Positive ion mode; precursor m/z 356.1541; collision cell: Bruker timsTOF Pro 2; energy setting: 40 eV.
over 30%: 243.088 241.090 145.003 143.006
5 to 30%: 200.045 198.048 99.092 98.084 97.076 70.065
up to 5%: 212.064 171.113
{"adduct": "[M+H]+", "neutral_mass": "355.1463", "candidate_formulas": "C17H23ClFN3O2 (+1.5 ppm), C13H16F3N9 (-3.5 ppm), C11H23F5N3O2P (+5.7 ppm), C14H23F2NO7 (+7.2 ppm), C13H19ClFN9 (+9.1 ppm); 57 CHNOPSFCl formulas within 10 ppm", "formula": "C17H23ClFN3O2", "groups": "amide; tertiary amine; benzene ring; piperazine; morpholine; aryl fluoride; aryl chloride", "name": "2-{4-[(2-chloro-4-fluorophenyl)methyl]piperazin-1-yl}-1-(morpholin-4-yl)ethan-1-one", "smiles": "O=C(CN1CCN(Cc2ccc(F)cc2Cl)CC1)N1CCOCC1"}
